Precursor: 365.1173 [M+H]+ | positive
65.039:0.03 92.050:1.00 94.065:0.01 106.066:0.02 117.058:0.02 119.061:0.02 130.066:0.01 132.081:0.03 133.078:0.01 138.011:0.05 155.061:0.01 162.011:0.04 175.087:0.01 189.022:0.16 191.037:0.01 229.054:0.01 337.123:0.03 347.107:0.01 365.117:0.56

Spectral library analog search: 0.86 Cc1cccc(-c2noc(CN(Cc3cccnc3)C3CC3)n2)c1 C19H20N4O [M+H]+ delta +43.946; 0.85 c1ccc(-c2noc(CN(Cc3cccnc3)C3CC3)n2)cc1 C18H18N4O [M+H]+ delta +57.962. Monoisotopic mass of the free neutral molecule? 364.1091. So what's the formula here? C20H17ClN4O. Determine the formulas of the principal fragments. 189.022 C10H6ClN2+, 132.081 C9H10N+, 92.050 C6H6N+. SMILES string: O=C(c1ccnc(-c2ccc(Cl)cc2)n1)N(Cc1cccnc1)C1CC1. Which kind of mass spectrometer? Bruker timsTOF Pro 2. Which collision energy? 20/40/60 eV combined. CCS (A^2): 193.9.
